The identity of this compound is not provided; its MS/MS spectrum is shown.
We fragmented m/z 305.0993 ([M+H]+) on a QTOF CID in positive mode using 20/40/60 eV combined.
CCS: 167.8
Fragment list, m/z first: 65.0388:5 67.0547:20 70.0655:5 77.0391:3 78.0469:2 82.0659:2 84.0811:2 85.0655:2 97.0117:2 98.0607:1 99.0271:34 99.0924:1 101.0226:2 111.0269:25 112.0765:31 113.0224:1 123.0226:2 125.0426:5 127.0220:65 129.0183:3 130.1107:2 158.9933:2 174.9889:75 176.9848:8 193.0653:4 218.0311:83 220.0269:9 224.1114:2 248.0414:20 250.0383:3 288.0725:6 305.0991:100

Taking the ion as [M+H]+, the neutral mass is 305.0993 - 1.0073 = 304.0920 Da.
Considering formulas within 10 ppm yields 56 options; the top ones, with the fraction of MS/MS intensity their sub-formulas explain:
C12H20N2O3S2 +1.6 ppm, 95%
C8H16F3N4O3P +2.7 ppm, 94%
C7H12F4N6O3 +4.3 ppm, 94%
C11H15F2N4O2P +6.4 ppm, 94%
Spectrum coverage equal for C12H20N2O3S2 and C7H12F4N6O3. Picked C12H20N2O3S2, +1.6 ppm, RDBE 4.
Main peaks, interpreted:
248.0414 C9H14NO3S2+, loss of C3H7N
218.0311 C8H12NO2S2+, loss of morpholine (C4H9NO)
174.9889 C6H7O2S2+, loss of C6H14N2O
112.0765 C6H10NO+, loss of C6H11NO2S2
111.0269 C6H7S+, loss of C6H14N2O3S
99.0271 C5H7S+, loss of C7H14N2O3S
67.0547 C5H7+, loss of C7H14N2O3S2
Portions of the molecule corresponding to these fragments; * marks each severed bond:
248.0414 *CN(CCO*)S(=O)(=O)c1cc(C)c(C)s1
174.9889 *S(=O)(=O)c1cc(C)c(C)s1
112.0765 *C(C)C1CN(*)CCO1
111.0269 *c1cc(C)c(C)s1
Name: 1-{4-[(4,5-dimethylthiophen-2-yl)sulfonyl]morpholin-2-yl}ethan-1-amine; Formula: C12H20N2O3S2; SMILES: c1(S(=O)(=O)N2CCOC(C(C)N)C2)cc(C)c(C)s1
